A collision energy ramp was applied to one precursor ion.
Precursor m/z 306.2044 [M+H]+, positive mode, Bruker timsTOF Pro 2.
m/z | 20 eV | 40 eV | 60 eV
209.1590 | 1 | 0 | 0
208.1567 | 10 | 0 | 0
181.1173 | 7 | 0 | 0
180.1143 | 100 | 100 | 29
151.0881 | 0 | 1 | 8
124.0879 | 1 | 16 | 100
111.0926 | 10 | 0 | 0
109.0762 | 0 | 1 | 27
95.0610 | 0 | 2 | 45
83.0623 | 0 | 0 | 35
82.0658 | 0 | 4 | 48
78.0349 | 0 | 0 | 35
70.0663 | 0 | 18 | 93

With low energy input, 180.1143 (C9H14N3O+) is the prominent product ion; with high energy input, 124.0879 (C6H10N3+) is.
fragments	208.1567 C10H18N5+; 180.1143 C9H14N3O+; 124.0879 C6H10N3+; 109.0762 C6H9N2+; 95.0610 C5H7N2+; 83.0623 C4H7N2+; 82.0658 C5H8N+; 70.0663 C4H8N+
formula	C14H23N7O
smiles	CCCCn1nnnc1CN1CCCC1c1noc(CC)n1
name	1-butyl-5-{[2-(5-ethyl-1,2,4-oxadiazol-3-yl)pyrrolidin-1-yl]methyl}-1H-1,2,3,4-tetrazole
